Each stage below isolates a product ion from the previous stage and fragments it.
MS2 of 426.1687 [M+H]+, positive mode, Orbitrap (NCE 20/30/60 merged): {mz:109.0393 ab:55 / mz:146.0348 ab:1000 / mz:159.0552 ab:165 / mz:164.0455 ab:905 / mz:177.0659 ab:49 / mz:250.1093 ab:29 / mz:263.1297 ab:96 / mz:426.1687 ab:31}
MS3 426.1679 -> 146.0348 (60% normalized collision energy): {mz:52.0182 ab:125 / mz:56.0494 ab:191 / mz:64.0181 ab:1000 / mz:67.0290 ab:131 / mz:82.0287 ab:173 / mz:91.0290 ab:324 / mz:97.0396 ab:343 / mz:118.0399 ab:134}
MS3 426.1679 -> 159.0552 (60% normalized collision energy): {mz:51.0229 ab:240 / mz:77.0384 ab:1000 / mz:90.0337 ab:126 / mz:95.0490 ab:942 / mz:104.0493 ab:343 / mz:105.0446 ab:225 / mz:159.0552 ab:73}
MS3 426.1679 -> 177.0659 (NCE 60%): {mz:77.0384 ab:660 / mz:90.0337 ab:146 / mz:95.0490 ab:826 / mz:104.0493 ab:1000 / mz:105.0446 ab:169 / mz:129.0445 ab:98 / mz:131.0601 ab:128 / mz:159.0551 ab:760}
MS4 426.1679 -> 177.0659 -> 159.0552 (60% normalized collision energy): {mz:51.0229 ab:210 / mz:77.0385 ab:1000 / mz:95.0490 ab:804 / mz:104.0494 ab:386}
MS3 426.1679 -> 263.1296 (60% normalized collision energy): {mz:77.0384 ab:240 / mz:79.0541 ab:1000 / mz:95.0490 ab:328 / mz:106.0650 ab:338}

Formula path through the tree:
C23H20N7O2+ -(C16H16N4O)-> C7H4N3O+
C23H20N7O2+ -(C14H13N5O)-> C9H7N2O+
C23H20N7O2+ -(C14H11N5)-> C9H9N2O2+ -(H2O)-> C9H7N2O+
C23H20N7O2+ -(C7H5N3O2)-> C16H15N4+
{"formula": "C23H19N7O2", "smiles": "Cc1cc(NC(=O)c2nn(C)c3ccccc23)ccc1NC(=O)c1cnn2cccnc12"}
